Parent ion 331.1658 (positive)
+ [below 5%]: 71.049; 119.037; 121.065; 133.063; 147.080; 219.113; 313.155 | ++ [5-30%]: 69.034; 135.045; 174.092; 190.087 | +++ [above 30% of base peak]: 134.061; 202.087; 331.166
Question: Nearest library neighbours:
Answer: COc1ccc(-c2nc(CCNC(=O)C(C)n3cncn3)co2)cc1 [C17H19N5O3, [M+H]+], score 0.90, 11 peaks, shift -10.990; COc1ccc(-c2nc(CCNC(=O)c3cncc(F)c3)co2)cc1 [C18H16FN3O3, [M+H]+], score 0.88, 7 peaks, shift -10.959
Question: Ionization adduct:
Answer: [M+H]+
Question: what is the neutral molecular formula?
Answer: C18H22N2O4
Question: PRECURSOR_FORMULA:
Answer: C18H23N2O4+
Question: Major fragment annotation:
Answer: 202.087 C12H12NO2+; 174.092 C11H12NO+; 134.061 C8H8NO+
Question: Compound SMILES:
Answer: COc1ccc(-c2nc(CCNC(=O)CC3CCCO3)co2)cc1
Question: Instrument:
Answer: Bruker timsTOF Pro 2
Question: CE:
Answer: stepped 20/40/60 eV
Question: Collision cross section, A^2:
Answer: 181.9
